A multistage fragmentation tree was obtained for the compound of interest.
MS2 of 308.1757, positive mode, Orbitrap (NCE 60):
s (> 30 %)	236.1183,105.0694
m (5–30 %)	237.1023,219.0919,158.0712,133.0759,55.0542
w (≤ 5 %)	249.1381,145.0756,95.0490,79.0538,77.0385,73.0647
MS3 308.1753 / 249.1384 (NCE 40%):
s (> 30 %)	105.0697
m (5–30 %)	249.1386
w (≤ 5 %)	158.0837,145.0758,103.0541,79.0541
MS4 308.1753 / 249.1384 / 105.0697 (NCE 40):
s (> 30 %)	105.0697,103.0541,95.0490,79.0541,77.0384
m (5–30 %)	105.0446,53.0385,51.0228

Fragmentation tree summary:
C19H22N3O+, minus C2H5NO gives C17H17N2+
{"adduct": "[M+H]+", "formula": "C19H21N3O", "smiles": "Cc1ccc2nc(NC(C)(C)CO)nc(-c3ccccc3)c2c1"}
